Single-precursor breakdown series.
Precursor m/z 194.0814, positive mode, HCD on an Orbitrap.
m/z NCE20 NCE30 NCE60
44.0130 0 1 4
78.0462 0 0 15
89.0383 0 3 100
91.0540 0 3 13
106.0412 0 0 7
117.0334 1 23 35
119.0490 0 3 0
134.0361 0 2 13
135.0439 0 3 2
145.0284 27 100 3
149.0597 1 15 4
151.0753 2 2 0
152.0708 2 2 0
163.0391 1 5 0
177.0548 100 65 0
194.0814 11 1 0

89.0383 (C7H5+) becomes the base peak at high energy, while 177.0548 (C10H9O3+) holds that role at low energy.
Precursor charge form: [M+H]+. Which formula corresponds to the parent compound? C10H11NO3. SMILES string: COc1cc(C=CC(N)=O)ccc1O. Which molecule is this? Ferulamide. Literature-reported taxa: Hypecoum imberbe.
